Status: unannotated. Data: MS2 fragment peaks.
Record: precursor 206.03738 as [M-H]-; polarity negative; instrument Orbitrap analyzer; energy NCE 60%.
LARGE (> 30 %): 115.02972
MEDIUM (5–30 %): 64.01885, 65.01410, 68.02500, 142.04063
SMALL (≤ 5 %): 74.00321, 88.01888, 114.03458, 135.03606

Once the [M-H]- adduct is accounted for, M = 206.03738 + 1.0073 = 207.0447 Da.
For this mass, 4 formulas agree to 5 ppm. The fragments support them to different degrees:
C9H6FN3O2 +1.2 ppm, 100%
C10H10NO2P -1.2 ppm, 8%
C11H10ClNO -2.1 ppm, 8%
C6H7F2N3O3 -4.3 ppm, 25%
Peak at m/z 142.04063: consistent with C8H4N3- from C9H6FN3O2, impossible for C6H7F2N3O3.
C9H6FN3O2 was retained as the molecular formula: +1.2 ppm, RDBE 8, best fragment agreement.
Diagnostic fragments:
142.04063 C8H4N3-, loss of CHFO2
68.02500 C2H2N3-, loss of C7H3FO2
Annotated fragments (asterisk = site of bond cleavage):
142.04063 *c1ccc(-n2cncn2)c(*)c1
68.02500 *n1cncn1
Annotation: O=C(O)c1ccc(-n2cncn2)c(F)c1, C9H6FN3O2
